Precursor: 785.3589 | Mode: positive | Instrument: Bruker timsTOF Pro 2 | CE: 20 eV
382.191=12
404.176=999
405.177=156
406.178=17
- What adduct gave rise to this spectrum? [2M+Na]+
- So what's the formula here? C22H24FN3O2
